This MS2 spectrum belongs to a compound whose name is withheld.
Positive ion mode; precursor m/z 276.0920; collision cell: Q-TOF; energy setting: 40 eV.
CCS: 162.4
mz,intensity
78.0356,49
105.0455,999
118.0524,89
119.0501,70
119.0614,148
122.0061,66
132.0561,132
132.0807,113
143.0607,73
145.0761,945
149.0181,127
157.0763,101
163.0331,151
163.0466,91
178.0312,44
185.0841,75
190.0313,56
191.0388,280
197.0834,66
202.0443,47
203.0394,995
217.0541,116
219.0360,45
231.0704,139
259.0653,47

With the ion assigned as [M+H]+, the free molecule has mass 276.0920 - 1.0073 = 275.0847.
Mass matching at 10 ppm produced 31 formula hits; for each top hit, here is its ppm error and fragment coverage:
C12H13N5OS +2.3 ppm, 99%
C10H15FN3O3P +4.4 ppm, 91%
C9H11F2N5O3 +6.3 ppm, 93%
C14H14ClN3O +7.9 ppm, 91%
Top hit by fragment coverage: C12H13N5OS [+2.3 ppm, RDBE 9]
What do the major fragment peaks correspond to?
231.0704 C11H11N4S+, loss of formamide (or NH3 + CO) (CH3NO)
217.0541 C10H9N4S+, loss of C2H5NO
203.0394 C9H7N4S+, loss of C3H7NO
202.0443 C10H8N3S+, loss of C2H6N2O
191.0388 C8H7N4S+, loss of C4H7NO
Formula C12H13N5OS - structure C=CCn1c(SCC(N)=O)nnc1-c1ccncc1.
